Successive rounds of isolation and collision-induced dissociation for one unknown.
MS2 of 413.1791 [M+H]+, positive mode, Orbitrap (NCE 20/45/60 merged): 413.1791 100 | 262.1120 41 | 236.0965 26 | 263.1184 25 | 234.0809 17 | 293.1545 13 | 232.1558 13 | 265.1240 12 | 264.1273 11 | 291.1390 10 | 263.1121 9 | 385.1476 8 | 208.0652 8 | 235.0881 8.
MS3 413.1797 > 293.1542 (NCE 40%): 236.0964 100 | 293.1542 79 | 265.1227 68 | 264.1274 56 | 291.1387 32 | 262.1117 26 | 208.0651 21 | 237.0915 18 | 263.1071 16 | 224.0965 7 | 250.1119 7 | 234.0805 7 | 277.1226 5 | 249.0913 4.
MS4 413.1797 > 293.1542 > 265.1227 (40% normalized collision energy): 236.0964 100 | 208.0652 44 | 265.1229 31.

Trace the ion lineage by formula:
C17H29N6O2S2+ -(C4H8O2S)-> C13H21N6S+ -(C2H4)-> C11H17N6S+
Formula: C17H28N6O2S2
Smiles: CCCCS(=O)(=O)N1CCc2c(c(-c3nnc(SCC)n3CC)nn2C)C1
